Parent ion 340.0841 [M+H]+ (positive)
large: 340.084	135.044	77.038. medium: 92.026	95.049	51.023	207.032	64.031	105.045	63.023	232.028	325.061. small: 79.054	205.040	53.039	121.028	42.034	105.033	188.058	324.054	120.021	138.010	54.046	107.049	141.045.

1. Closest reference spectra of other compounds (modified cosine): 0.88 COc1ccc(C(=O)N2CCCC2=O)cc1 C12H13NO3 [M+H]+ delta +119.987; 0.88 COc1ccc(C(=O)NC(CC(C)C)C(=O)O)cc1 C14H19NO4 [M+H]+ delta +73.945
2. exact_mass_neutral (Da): 339.0775
3. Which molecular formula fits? C18H14ClN3O2
4. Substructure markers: 135.044 = methylenedioxybenzyl or methoxybenzoyl; 77.038 = phenyl
5. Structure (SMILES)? COc1ccccc1C(=O)Nc1cnc(-c2ccc(Cl)cc2)nc1
6. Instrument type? Orbitrap ID-X, MSn scans merged into one pseudo-MS2
7. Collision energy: merged NCE 20/40/45/60
